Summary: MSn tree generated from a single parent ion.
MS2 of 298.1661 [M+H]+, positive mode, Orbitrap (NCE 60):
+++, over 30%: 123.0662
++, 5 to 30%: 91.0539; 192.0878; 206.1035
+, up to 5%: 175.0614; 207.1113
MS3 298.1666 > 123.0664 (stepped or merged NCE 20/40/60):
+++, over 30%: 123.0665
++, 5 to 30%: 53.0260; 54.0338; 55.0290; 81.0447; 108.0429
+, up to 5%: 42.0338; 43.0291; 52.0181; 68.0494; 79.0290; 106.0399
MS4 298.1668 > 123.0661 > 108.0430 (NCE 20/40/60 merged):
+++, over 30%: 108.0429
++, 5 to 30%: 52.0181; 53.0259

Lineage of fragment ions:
C16H20N5O+ -(C11H13NO)-> C5H7N4+ -(CH3)-> C4H4N4+
FORMULA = C16H19N5O
SMILES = Cn1ncc(-c2noc(C(C)(C)Cc3ccccc3)n2)c1N
